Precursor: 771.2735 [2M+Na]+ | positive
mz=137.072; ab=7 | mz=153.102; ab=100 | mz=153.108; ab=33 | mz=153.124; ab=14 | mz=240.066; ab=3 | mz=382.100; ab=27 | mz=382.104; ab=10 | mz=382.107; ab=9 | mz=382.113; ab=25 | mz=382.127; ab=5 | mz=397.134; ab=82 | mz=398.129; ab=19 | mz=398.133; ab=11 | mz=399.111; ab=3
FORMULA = C18H22N4O3S
SMILES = CCc1nn(C)c(OC)c1CNC(=O)c1sc(-c2ccc(C)o2)nc1C
INSTRUMENT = Bruker timsTOF Pro 2
COLLISION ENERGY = 60 eV
CCS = 262.7
